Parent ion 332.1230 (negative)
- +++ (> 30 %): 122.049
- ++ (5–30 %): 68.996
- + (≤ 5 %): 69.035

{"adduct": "[M-H]-", "neutral_mass": "333.1300", "formula": "C14H18F3N3O3", "fragments": "122.049 C6H6N2O-, 68.996 CF3-", "smiles": "COc1ncc(C)cc1NC(=O)N1CCC(O)(C(F)(F)F)CC1", "name": "4-hydroxy-N-(2-methoxy-5-methylpyridin-3-yl)-4-(trifluoromethyl)piperidine-1-carboxamide", "instrument": "Bruker timsTOF Pro 2", "collision_energy": "60 eV", "ccs": "175.5"}
